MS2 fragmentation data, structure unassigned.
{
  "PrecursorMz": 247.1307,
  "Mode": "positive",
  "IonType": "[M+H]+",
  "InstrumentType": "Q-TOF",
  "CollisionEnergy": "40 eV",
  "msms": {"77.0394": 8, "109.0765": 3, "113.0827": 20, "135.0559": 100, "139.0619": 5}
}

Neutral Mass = 246.1229
Precursor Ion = C11H15N6O+
Fragments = 139.0619 C5H7N4O+; 135.0559 C7H7N2O+; 113.0827 C4H9N4+; 109.0765 C6H9N2+
Formula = C11H14N6O
Rdbe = 8
Groups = amide, pyrazole
Smiles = c12c(C(=O)Nc3nc(C)nn3C)n[nH]c1CCC2
Name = N-(1,3-dimethyl-1H-1,2,4-triazol-5-yl)-1H,4H,5H,6H-cyclopenta[c]pyrazole-3-carboxamide
